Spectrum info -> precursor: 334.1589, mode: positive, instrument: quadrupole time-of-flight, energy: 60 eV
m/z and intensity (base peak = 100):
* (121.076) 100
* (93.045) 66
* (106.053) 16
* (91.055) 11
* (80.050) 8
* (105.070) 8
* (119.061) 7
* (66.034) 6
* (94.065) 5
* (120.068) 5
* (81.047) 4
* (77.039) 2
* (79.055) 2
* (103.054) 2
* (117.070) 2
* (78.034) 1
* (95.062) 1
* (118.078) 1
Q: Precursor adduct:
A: [M+H]+
Q: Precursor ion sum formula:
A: C17H24N3O2S+
Q: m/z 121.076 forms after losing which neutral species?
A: C10H15NO2S
Q: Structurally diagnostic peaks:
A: 91.055 = benzyl/tropylium, 77.039 = phenyl
Q: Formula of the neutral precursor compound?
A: C17H23N3O2S
Q: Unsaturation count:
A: 8
Q: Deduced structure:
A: CCC(C)c1ccc(S(=O)(=O)NC(C)c2nccnc2C)cc1
